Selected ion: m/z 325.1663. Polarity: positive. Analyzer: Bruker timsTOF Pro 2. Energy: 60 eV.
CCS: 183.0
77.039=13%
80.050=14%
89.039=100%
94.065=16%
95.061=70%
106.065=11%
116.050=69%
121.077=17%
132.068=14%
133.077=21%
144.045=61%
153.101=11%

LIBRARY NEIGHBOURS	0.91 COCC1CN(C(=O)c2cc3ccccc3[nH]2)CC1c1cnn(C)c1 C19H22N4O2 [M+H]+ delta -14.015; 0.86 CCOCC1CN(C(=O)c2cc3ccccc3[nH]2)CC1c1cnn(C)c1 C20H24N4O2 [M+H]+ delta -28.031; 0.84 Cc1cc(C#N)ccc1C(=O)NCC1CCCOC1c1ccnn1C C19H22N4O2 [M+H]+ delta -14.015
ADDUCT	[M+H]+
NEUTRAL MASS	324.1586
CANDIDATE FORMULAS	C15H29FO2S2 (-0.9 ppm), C18H20N4O2 (+1.2 ppm), C15H24ClF3N2 (+3.1 ppm), C17H25ClN2O2 (-4.4 ppm), C11H25N4O5P (+8.5 ppm); 34 CHNOPSFCl formulas within 10 ppm
FORMULA	C18H20N4O2
FRAGMENTS	144.045 C9H6NO+; 133.077 C8H9N2+; 121.077 C7H9N2+; 116.050 C8H6N+; 95.061 C5H7N2+
DIAGNOSTIC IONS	77.039 = phenyl
SMILES	C1(CO)CN(C(=O)c2cc3ccccc3[nH]2)CC1c1cnn(C)c1
NAME	[(3S,4R)-1-(1H-indole-2-carbonyl)-4-(1-methyl-1H-pyrazol-4-yl)pyrrolidin-3-yl]methanol
